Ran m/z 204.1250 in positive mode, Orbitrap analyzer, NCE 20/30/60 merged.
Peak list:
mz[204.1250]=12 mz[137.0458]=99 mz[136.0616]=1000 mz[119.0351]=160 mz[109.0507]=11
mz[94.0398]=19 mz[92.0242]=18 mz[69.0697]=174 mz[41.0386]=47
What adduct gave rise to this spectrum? [M+H]+. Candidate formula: C10H13N5. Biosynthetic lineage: Alkaloids / Pseudoalkaloids. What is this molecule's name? Triacanthine. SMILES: CC(C)=CCn1cnc(N)c2ncnc1-2.
